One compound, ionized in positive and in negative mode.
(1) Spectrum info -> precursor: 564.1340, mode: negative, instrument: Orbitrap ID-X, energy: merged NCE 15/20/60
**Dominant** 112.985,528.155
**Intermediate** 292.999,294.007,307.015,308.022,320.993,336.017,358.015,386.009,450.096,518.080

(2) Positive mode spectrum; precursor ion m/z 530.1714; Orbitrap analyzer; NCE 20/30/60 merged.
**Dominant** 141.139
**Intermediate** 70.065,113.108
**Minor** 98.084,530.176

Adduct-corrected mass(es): 529.1646 from 564.1340 as [M+Cl]-; 529.1641 from 530.1714 as [M+H]+.
formula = C26H29Cl2N5O3
fragments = from the [M+H]+ precursor, 141.139 C8H17N2+; 113.108 C6H13N2+; 70.065 C4H8N+
class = Aminoquinolines and derivatives
name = Bosutinib
smiles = COc1cc(Nc2c(C#N)cnc3cc(OCCCN4CCN(C)CC4)c(OC)cc23)c(Cl)cc1Cl
